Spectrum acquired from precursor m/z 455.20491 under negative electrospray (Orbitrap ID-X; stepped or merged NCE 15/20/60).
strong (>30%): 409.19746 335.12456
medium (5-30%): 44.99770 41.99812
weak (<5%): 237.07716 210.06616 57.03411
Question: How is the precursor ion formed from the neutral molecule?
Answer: [M+HCOO]-
Question: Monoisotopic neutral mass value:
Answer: 410.2066
Question: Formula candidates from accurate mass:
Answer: C21H26N6O3 (+0.2 ppm), C17H30F3N4O2P (+2.1 ppm), C16H27ClN10O (+2.3 ppm), C20H36ClFO3S (+2.3 ppm), C20H31ClN4O3 (-4.3 ppm); 44 CHNOPSFCl formulas within 5 ppm
Question: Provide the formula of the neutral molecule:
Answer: C21H26N6O3
Question: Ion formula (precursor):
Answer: C22H27N6O5-
Question: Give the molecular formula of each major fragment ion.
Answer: 409.19746 C21H25N6O3-; 335.12456 C17H15N6O2-; 57.03411 C3H5O-; 44.99770 CHO2-; 41.99812 CNO-
Question: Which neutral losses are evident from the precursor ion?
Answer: CH2O2 (formic acid from the adduct) to 409.19746
Question: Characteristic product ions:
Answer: 41.99812 = cyanate
Question: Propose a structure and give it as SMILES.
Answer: C(CN(C)C(=O)OC(C)(C)C)Nc1ccc2ncc(-c3ccc(C(N)=O)cc3)n2n1
